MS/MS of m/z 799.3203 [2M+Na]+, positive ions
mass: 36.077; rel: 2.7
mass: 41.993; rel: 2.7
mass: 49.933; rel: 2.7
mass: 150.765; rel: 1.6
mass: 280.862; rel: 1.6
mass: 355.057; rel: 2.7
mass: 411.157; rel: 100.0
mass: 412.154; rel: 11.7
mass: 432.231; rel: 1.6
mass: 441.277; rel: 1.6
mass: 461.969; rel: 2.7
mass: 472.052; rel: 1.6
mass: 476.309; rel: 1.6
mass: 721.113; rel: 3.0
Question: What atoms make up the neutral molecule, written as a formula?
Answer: C20H25ClN4O2
Question: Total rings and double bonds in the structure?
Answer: 10
Question: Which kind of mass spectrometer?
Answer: Bruker timsTOF Pro 2
Question: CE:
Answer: 60 eV
Question: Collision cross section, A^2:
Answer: 269.0
